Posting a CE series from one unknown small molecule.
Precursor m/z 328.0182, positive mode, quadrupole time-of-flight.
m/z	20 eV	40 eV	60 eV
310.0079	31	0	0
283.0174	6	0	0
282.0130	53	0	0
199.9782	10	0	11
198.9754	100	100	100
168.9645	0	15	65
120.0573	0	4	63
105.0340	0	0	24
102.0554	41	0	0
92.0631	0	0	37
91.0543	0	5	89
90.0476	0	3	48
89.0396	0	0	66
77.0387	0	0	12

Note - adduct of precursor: [M+H]+. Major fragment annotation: 310.0079 C13H13BrNO3+, 282.0130 C12H13BrNO2+, 198.9754 C8H8BrO+, 168.9645 C7H6Br+, 120.0573 C8H8O+, 105.0340 C7H5O+, 102.0554 C4H8NO2+, 92.0631 C7H8+. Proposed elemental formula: C13H14BrNO4. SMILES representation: COc1ccc(Br)c(CC(=O)NC2(C(=O)O)CC2)c1.
